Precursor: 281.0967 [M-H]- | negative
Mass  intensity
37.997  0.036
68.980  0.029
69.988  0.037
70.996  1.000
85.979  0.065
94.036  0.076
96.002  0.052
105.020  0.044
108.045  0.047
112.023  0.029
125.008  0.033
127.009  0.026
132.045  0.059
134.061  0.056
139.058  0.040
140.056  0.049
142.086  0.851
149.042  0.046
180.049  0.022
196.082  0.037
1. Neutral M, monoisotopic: 282.1038
2. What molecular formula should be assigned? C13H18N2O3S
3. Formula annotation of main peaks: 142.086 C7H12NO2-; 134.061 C8H8NO-; 132.045 C8H6NO-; 125.008 C6H5OS-; 108.045 C6H6NO-
4. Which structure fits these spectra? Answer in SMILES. Cc1nc(CC(=O)N2CCC(C(=O)O)CC2C)cs1
5. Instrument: Bruker timsTOF Pro 2
6. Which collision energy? 60 eV
7. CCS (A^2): 174.0
